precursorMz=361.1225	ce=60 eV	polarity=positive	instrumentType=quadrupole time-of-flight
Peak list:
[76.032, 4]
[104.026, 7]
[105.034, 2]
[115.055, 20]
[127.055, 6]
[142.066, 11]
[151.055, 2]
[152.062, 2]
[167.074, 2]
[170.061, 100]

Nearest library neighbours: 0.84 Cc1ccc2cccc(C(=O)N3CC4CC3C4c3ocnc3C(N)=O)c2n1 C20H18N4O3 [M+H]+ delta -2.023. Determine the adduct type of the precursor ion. [M+H]+. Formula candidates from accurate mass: C18H20N2O4S (+2.3 ppm), C13H26FO6PS (-5.4 ppm), C19H21FN2S2 (+6.1 ppm), C11H25N2O7PS (+8.9 ppm); 107 CHNOPSFCl formulas within 10 ppm. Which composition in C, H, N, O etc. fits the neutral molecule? C18H20N2O4S. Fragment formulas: 104.026 C7H4O+, 76.032 C6H4+. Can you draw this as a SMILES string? O=C(Nc1ccccc1)c1cccc(S(=O)(=O)N2CCCC(O)C2)c1.
